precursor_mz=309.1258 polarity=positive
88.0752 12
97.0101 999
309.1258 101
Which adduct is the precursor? [M+H]+
Possible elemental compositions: C12H18F2N2O5 (+0.5 ppm), C13H22F2N2S2 (-2.3 ppm), C15H20N2O3S (-3.1 ppm); 21 CHNOPSFCl formulas within 5 ppm
Assigned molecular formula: C15H20N2O3S
Determine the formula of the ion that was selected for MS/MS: C15H21N2O3S+
Major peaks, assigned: 97.0101 C5H5S+
What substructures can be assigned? amide, methoxy, thiophene
Inferred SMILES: COCCN(Cc1ccsc1)C(=O)Cc1c(C)noc1C
MS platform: Orbitrap ID-X
Energy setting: NCE 20
